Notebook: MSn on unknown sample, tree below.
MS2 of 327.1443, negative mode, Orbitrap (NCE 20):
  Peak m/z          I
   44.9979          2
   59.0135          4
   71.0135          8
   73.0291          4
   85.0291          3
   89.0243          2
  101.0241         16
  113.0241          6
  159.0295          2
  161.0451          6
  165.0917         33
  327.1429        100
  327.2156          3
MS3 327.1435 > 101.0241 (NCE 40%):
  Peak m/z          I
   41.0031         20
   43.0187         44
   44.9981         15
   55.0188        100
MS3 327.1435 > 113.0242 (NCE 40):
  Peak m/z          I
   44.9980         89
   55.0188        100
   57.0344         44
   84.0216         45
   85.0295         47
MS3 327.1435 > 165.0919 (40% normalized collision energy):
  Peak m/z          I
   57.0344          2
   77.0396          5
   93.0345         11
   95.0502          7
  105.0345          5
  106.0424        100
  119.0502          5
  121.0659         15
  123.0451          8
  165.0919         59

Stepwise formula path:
C16H23O7- -(C12H18O4)-> C4H5O3-
C16H23O7- -(C11H18O4)-> C5H5O3-
C16H23O7- -(C6H10O5)-> C10H13O2-
adduct	[M-H]-
formula	C16H24O7
smiles	CC(O)CCc1ccc(OC2OC(CO)C(O)C(O)C2O)cc1
name	4-(3-Hydroxybutyl)phenyl beta-D-glucopyranoside
